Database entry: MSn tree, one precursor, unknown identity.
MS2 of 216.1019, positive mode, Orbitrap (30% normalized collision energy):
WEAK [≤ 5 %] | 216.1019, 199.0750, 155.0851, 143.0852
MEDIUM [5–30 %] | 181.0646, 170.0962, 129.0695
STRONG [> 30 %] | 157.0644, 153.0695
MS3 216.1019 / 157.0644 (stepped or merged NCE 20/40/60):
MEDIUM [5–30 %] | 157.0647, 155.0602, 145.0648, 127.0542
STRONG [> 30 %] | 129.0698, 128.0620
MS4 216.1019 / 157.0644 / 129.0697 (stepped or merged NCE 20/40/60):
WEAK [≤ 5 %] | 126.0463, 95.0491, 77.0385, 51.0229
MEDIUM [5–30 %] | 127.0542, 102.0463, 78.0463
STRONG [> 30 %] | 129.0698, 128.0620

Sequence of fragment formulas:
C13H14NO2+, minus C2H5NO gives C11H9O+, minus CO gives C10H9+
1. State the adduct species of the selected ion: [M+H]+
2. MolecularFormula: C13H13NO2
3. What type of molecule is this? Naphthalenes
4. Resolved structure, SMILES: NC(Cc1cccc2ccccc12)C(=O)O
